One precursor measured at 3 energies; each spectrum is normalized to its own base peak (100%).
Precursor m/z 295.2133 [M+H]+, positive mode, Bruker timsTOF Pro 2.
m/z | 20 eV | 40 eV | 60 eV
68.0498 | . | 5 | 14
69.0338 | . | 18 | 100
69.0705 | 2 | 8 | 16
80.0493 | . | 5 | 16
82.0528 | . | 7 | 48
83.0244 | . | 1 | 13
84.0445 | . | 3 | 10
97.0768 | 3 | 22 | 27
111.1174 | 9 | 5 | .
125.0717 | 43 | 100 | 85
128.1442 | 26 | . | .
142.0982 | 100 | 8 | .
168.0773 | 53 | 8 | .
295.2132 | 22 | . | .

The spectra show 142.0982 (C6H12N3O+) as the strongest signal at low energy, with 69.0338 (C4H5O+) taking its place at high energy.
Fragments	168.0773 C7H10N3O2+, 142.0982 C6H12N3O+, 128.1442 C8H18N+, 125.0717 C6H9N2O+, 97.0768 C5H9N2+, 84.0445 C4H6NO+, 83.0244 C3H3N2O+, 82.0528 C4H6N2+
Formula	C15H26N4O2
Smiles	CCC1(CNC(=O)NCCCc2nc(C)no2)CCCC1
